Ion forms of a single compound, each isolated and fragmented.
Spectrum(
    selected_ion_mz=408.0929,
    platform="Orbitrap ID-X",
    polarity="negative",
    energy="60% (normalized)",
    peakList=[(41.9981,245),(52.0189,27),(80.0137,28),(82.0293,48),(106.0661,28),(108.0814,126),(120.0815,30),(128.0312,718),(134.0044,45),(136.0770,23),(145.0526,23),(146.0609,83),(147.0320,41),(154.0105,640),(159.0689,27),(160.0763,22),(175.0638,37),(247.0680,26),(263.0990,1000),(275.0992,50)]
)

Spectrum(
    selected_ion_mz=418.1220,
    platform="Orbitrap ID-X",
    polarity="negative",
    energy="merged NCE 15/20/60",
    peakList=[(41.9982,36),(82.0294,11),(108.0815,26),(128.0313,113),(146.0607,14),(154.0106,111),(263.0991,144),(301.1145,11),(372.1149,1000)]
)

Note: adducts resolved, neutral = 373.1235 from 408.0929 as [M+Cl]-, 373.1238 from 418.1220 as [M+HCOO]-.
Formula: C19H17F2N3O3
Fragments: from the [M+Cl]- precursor, 154.0105 C7H2F2NO-; 146.0609 C9H8NO-; 128.0312 C6H4F2N-; 108.0814 C7H10N-; 41.9981 CNO-
Smiles: Fc1cc(NC(=O)c2c(C)c(C(=O)C(=O)NCC#C)c(C)n2C)ccc1F
Name: GLP-26
